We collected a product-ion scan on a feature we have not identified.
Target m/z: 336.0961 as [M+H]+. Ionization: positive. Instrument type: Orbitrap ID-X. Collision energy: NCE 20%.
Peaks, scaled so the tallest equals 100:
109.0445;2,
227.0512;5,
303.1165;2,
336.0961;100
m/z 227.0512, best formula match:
C12H9N3S+
Fragment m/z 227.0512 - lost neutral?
C7H6F
Elemental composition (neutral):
C19H14FN3S
RDBE:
14
Predicted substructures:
nitrile; thioether; benzene ring; pyridine; aryl fluoride
Q: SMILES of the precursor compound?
Cc1cc(-c2cccnc2)c(C#N)c(SCc2cccc(F)c2)n1
